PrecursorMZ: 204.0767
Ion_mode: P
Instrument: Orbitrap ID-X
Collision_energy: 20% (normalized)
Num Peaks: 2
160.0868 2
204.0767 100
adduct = [M+H]+
neutral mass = 203.0695
formula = C10H9N3O2
smiles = c1(C(=O)O)nc(C)n(-c2ccccc2)n1
